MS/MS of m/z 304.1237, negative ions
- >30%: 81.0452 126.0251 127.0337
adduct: [M-H]-
formula: C14H19N5OS
fragments: 127.0337 C5H7N2S-, 126.0251 C5H6N2S-, 81.0452 C4H5N2-
smiles: Cc1nc(N2CCN(C(=O)c3cn[nH]c3C)CC2)sc1C
instrument: Orbitrap ID-X
collision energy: 60% (normalized)
